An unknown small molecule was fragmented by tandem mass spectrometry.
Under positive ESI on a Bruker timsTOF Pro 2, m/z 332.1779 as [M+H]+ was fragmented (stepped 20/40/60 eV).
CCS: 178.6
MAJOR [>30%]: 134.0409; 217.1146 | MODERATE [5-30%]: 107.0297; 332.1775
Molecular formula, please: C18H22FN3O2. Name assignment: 2-fluoro-3-{[2-(morpholine-4-carbonyl)piperidin-1-yl]methyl}benzonitrile. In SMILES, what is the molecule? N#Cc1cccc(CN2CCCCC2C(=O)N2CCOCC2)c1F.
